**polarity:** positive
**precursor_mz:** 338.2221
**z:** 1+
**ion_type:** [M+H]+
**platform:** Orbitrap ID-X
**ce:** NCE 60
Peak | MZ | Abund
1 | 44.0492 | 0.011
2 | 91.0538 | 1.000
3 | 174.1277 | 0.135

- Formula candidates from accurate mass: C13H31N5O3S (+0.2 ppm), C21H27N3O (-1.7 ppm), C13H29ClFN7 (-2.6 ppm), C14H24FN9 (+2.8 ppm); 7 CHNOPSFCl formulas within 5 ppm
- Candidate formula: C21H27N3O
- Main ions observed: 174.1277 C12H16N+, 91.0538 C7H7+
- What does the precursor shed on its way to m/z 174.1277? C9H12N2O
- Structure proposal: Cc1cc(OC2CN(C3CCN(Cc4ccccc4)CC3)C2)ccn1
